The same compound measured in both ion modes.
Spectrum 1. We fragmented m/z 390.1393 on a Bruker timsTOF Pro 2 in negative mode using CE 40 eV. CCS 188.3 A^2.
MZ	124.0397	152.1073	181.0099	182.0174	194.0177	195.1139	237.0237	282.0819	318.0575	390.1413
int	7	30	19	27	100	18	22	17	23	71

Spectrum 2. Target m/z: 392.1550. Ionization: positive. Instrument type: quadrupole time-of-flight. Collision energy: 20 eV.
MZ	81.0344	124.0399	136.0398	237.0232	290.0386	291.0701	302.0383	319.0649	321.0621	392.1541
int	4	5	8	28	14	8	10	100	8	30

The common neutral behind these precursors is 391.1466 from 390.1393 as [M-H]-; 391.1477 from 392.1550 as [M+H]+.
What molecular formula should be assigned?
C20H23ClFN3O2
Key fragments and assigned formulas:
from the [M-H]- precursor, 318.0575 C16H12ClFN2O2-; 237.0237 C11H7ClFN2O-; 194.0177 C10H6ClFN-; 182.0174 C9H6ClFN-; 152.1073 C9H14NO-
Suggested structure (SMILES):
CCN(CC)Cc1ccc(C(=O)NCCc2c[nH]c3cc(F)c(Cl)cc23)o1
What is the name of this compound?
N-[2-(5-chloro-6-fluoro-1H-indol-3-yl)ethyl]-5-[(diethylamino)methyl]furan-2-carboxamide
